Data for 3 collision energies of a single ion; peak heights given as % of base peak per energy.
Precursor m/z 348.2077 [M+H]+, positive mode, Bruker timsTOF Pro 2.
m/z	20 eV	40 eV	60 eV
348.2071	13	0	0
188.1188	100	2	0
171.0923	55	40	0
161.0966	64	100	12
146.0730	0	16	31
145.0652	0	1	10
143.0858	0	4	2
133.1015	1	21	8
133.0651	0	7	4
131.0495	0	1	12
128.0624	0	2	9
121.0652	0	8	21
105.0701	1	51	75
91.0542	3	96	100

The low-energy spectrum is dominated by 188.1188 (C11H14N3+), the high-energy spectrum by 91.0542 (C7H7+).
Identify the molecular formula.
C22H25N3O
Structure, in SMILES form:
Cc1cccc2c1OCCCC2NCc1nccn1Cc1ccccc1
